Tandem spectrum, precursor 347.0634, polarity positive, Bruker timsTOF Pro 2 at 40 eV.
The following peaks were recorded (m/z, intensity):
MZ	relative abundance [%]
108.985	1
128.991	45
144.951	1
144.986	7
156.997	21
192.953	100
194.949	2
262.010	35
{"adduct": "[M+H]+", "neutral_mass": "346.0554", "precursor_ion": "C14H17ClFN2O3S+", "fragments": "262.010 C10H10ClFNO2S+; 192.953 C6H3ClFO2S+; 128.991 C6H3ClF+", "formula": "C14H16ClFN2O3S", "rdbe": "7", "groups": "amide, sulfonamide, benzene ring, pyrrolidine, aryl fluoride, aryl chloride", "smiles": "O=C(NC1CC1)C1CCCN1S(=O)(=O)c1cc(Cl)ccc1F"}
